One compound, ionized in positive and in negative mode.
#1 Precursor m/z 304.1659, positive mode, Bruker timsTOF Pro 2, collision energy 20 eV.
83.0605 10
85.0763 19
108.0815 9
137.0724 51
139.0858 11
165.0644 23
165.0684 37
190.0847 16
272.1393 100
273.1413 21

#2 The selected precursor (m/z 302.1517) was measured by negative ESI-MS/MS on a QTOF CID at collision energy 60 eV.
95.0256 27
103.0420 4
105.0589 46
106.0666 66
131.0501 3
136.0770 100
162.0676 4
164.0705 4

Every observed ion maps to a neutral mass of 303.1586 from 304.1659 as [M+H]+, 303.1590 from 302.1517 as [M-H]-.
{"formula": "C16H21N3O3", "fragments": "from the [M+H]+ precursor, 272.1393 C15H18N3O2+; 139.0858 C7H11N2O+; 137.0724 C7H9N2O+; 85.0763 C4H9N2+; 83.0605 C4H7N2+", "smiles": "O(C)Cc1cccc(NC(=O)CCc2nc(CCC)no2)c1"}
